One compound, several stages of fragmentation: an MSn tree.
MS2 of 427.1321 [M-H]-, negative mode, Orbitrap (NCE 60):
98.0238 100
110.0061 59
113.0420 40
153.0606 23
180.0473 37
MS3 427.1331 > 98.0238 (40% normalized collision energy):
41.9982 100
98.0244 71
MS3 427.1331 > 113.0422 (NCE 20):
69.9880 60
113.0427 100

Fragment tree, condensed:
C22H23N2O5S- -(C18H19NO3S)-> C4H4NO2-
C22H23N2O5S- -(C16H14N2O5)-> C6H9S-
1. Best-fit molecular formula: C22H24N2O5S
2. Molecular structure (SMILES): CCOC(=O)c1c(CC(C)C)csc1NC(=O)c1cccc(N2C(=O)CCC2=O)c1
